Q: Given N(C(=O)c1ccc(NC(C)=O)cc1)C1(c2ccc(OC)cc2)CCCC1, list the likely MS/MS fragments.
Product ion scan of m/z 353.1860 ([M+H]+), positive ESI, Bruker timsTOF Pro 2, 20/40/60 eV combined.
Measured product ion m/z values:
strong (>30%): 175.1122
medium (5-30%): 121.0648 105.0700
Collision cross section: 271.8
